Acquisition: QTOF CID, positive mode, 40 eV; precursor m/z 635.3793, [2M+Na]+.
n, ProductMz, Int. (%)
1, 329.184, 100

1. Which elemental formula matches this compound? C17H26N2O3
2. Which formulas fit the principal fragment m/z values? 329.184 C17H26N2NaO3+
